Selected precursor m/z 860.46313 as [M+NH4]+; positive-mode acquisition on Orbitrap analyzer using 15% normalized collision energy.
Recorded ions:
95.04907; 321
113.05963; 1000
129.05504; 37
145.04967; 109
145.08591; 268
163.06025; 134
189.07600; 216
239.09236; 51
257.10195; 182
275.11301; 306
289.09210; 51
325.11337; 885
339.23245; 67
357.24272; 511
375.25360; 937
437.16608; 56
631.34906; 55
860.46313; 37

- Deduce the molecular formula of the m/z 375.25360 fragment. C23H35O4+
- What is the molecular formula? C42H66O17
- Rings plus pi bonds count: 10
- Suggested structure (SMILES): COC1CC(OC2CCC3(C)C(CCC4C3CCC3(C)C(C5=CC(=O)OC5)CCC43O)C2)OC(C)C1OC1OC(COC2OC(CO)C(O)C(O)C2O)C(O)C(O)C1O
- Compound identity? Echujin
